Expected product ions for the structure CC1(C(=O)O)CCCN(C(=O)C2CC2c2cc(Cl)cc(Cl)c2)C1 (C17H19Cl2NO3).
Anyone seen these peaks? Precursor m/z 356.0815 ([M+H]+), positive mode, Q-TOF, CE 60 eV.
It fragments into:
big peaks [above 30% of base peak]: 98.097 [C6H12N+], 115.055 [C9H7+], 149.016 [C9H6Cl+], 150.023 [C9H7Cl+], 178.018
mid-size peaks [5-30%]: 158.977 [C7H5Cl2+], 184.993 [C9H7Cl2+]
small peaks [below 5%]: 114.047 [C9H6+]
